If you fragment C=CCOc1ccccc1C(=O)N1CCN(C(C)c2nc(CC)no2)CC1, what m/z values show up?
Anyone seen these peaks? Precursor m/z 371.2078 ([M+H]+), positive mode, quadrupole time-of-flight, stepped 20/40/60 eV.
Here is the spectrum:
TALL (above 30% of base peak): [273.161 [C16H21N2O2+] 161.060 [C10H9O2+]]
MEDIUM (5-30%): [133.065 [C9H9O+] 133.029 [C8H5O2+] 121.029 [C7H5O2+] 115.055 [C9H7+] 105.070 [C8H9+]]
SHORT (below 5%): [97.076 [C5H9N2+]]
